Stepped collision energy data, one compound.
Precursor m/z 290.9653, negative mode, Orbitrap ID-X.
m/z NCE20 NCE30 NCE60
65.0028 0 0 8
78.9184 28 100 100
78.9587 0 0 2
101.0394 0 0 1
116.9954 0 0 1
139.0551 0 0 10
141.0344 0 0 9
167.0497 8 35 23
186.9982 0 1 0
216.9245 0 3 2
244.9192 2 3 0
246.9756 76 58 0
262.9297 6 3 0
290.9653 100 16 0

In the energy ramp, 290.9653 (C13H8BrO3-) starts as the base peak and 78.9184 (Br-) ends as it.
{"adduct": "[M-H]-", "formula": "C13H9BrO3", "class": "Benzenoids > Benzene and substituted derivatives > Biphenyls and derivatives", "smiles": "O=C(O)c1cc(-c2ccccc2)cc(Br)c1O"}
